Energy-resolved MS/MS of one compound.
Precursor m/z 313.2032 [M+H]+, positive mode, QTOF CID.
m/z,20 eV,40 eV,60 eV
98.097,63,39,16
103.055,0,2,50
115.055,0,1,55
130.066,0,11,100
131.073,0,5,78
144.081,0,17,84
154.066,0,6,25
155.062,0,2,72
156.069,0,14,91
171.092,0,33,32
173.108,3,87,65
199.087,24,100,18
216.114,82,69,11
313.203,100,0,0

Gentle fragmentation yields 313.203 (C18H25N4O+) as the main ion, while stronger fragmentation makes 130.066 (C9H8N+) the main ion.
Formula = C18H24N4O
Smiles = c1(-c2cnn(C)c2)cc(C(=O)NC2(C)CCNCC2)ccc1C
